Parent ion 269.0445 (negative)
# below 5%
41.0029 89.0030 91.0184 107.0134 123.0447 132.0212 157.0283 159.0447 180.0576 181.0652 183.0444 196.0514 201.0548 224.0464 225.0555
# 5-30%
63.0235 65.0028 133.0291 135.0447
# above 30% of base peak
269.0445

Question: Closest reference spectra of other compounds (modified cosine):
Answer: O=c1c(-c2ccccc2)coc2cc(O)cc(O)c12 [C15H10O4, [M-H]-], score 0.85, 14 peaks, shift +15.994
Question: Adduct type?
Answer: [M-H]-
Question: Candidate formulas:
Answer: C10H11ClN4O3 (-0.7 ppm), C8H15FN2O3S2 (+3.6 ppm), C15H10O5 (-3.9 ppm), C11H6F4N4 (-4.0 ppm); 19 CHNOPSFCl formulas within 5 ppm
Question: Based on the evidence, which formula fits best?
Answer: C15H10O5
Question: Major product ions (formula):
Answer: 135.0447 C8H7O2-; 133.0291 C8H5O2-; 63.0235 C5H3-
Question: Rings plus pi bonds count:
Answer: 11
Question: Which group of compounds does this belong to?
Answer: Isoflav-2-enes
Question: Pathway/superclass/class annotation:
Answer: Shikimates and Phenylpropanoids / Isoflavonoids
Question: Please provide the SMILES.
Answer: O=c1c(-c2ccc(O)cc2)coc2cc(O)cc(O)c12
Question: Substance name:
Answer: genistein
Question: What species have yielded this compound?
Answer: Glycine max, Trifolium pratense, Lupinus albus and 197 more
Question: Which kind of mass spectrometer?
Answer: Orbitrap ID-X
Question: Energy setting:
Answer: NCE 20/45/60 merged
